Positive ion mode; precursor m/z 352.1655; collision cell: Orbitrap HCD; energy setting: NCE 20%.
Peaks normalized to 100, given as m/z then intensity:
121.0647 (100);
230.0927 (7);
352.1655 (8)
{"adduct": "[M+H]+", "formula": "C20H21N3O3", "fragments": "230.0927 C12H12N3O2+, 121.0647 C8H9O+", "smiles": "COc1cccc(CN(C)C(=O)c2cc(C3CC3)nc3onc(C)c23)c1"}
